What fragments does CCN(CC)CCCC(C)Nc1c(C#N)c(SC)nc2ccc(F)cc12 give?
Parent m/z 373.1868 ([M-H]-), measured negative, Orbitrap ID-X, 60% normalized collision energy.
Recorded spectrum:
343.1404   11%
286.0822   2%
257.0429   3%
244.0349   100%
242.0200   2%
232.0349   7%
230.0196   4%
229.0122   3%
217.0240   32%
186.0472   13%
184.0315   21%
57.9754   4%
